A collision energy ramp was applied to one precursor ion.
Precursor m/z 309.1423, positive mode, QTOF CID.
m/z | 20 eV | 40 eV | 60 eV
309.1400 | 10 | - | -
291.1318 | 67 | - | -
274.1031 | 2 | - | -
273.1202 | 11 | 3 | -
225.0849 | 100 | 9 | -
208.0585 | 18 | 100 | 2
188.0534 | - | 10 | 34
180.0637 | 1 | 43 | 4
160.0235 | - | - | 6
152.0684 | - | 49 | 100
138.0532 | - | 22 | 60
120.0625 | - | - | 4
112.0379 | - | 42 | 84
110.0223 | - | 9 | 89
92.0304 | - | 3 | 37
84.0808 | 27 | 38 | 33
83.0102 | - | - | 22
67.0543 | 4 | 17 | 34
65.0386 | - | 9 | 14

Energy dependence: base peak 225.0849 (C8H12F3N2O2+) at low CE -> 152.0684 (C6H9F3N+) at high CE.
adduct: [M+H]+
fragments: 291.1318 C13H18F3N2O2+; 273.1202 C13H16F3N2O+; 225.0849 C8H12F3N2O2+; 208.0585 C8H9F3NO2+; 180.0637 C7H9F3NO+; 152.0684 C6H9F3N+; 138.0532 C5H7F3N+; 112.0379 C3H5F3N+
formula: C13H19F3N2O3
smiles: CC1(O)CC(NC(=O)C2CCCN(CC(F)(F)F)C2=O)C1
name: 2-oxo-N-[(1r,3s)-3-hydroxy-3-methylcyclobutyl]-1-(2,2,2-trifluoroethyl)piperidine-3-carboxamide
